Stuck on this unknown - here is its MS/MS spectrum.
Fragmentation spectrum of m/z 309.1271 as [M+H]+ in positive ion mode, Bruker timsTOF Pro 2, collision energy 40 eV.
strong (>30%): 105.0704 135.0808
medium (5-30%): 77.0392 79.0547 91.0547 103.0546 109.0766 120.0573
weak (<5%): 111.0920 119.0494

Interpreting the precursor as [M+H]+ gives M = 309.1271 - 1.0073, i.e. 308.1198 Da.
formula_candidates=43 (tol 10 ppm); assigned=C15H20N2O3S; error=+1.2 ppm; rdbe=7
Assign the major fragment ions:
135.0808 C9H11O+, loss of C6H10N2O2S
120.0573 C8H8O+, loss of C7H13N2O2S
105.0704 C8H9+, loss of C7H12N2O3S
103.0546 C8H7+, loss of C7H14N2O3S
91.0547 C7H7+, loss of C8H14N2O3S
Fragment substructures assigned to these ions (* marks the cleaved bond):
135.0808 *c1cc(OC)c(C)cc1C
105.0704 *c1cc(*)c(C)cc1C
103.0546 *c1cc(*)c(C)cc1C
The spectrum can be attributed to 2-ethyl-1-(5-methoxy-2,4-dimethylbenzenesulfonyl)-4-methyl-1H-imidazole, C15H20N2O3S, CCc1nc(C)cn1S(=O)(=O)c1cc(OC)c(C)cc1C.
